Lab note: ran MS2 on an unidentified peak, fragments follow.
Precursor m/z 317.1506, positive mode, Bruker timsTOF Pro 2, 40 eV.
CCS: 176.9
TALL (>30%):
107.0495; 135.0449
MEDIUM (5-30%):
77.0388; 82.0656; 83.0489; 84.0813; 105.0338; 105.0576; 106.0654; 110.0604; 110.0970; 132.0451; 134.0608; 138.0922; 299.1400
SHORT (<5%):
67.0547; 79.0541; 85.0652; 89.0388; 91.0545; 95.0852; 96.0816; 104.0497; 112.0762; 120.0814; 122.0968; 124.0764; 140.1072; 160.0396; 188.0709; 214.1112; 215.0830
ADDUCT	[M+H]+
FORMULA	C17H20N2O4
SMILES	CCc1noc(CC)c1CC(=O)NCc1ccc(C(=O)O)cc1
